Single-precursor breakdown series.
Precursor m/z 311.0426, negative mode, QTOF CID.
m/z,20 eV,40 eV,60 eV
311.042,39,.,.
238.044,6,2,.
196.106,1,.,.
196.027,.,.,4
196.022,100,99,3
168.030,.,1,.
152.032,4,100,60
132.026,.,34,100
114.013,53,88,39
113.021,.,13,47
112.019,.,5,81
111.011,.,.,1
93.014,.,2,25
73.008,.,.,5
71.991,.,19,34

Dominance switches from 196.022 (C9H4F2NO2-) to 132.026 (C8H3FN-) across the collision energy range.
Q: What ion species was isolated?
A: [M-H]-
Q: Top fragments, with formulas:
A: 196.022 C9H4F2NO2-, 152.032 C8H4F2N-, 132.026 C8H3FN-, 114.013 C3H4N3S-, 113.021 C6H3F2-, 93.014 C6H2F-
Q: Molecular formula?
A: C12H10F2N4O2S
Q: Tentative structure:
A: Cc1nsc(NC(=O)CNC(=O)c2cc(F)cc(F)c2)n1
